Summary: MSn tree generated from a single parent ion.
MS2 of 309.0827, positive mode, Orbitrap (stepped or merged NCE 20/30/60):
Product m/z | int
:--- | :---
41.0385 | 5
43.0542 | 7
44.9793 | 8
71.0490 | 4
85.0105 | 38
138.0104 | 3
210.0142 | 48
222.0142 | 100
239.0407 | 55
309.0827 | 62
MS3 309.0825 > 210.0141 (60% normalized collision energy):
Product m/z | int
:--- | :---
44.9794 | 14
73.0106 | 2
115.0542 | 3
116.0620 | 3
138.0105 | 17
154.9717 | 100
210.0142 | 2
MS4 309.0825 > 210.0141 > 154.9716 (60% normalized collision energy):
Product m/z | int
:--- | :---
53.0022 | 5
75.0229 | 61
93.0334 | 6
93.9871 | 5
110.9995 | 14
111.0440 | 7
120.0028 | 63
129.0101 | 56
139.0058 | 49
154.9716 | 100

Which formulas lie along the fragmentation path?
C15H18ClN2OS+ -(C5H9NO)-> C10H9ClNS+ -(C3H5N)-> C7H4ClS+
Adduct: [M+H]+
Formula: C15H17ClN2OS
Class: Azoles / Thiazoles
Smiles: CCCC(=O)NCCc1csc(-c2ccc(Cl)cc2)n1
Name: Azoramide
